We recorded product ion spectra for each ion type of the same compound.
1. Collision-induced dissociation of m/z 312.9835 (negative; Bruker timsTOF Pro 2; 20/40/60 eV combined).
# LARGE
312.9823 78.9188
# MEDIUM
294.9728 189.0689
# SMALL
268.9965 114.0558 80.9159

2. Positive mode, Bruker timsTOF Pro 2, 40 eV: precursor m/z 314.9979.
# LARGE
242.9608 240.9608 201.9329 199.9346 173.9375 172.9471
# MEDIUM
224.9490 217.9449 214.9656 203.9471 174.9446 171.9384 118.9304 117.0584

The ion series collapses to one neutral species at 313.9908 from 312.9835 as [M-H]-; 313.9906 from 314.9979 as [M+H]+.
- Formula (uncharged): C11H11BrN2O4
- Major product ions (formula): from the [M+H]+ precursor, 240.9608 C8H6BrN2O2+, 199.9346 C6H3BrNO2+, 172.9471 C5H4BrNO+, 171.9384 C5H3BrNO+
- Structure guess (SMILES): O=C(O)CN(C(=O)c1c[nH]c(=O)c(Br)c1)C1CC1
